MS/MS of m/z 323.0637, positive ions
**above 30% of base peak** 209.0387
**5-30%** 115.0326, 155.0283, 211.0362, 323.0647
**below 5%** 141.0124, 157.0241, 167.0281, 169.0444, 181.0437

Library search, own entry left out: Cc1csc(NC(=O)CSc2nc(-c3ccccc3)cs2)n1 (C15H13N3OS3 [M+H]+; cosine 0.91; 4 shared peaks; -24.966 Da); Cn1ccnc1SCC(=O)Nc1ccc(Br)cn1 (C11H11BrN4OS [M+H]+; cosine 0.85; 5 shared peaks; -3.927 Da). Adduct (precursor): [M+H]+. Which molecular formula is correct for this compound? C13H14N4O2S2. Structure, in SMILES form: Cc1cnc(NC(=O)C2CC2C(=O)Nc2ncc(C)s2)s1. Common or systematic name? (1R,2R)-N1,N2-bis(5-methyl-1,3-thiazol-2-yl)cyclopropane-1,2-dicarboxamide. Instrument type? Bruker timsTOF Pro 2. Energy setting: 20 eV. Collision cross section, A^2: 174.0.
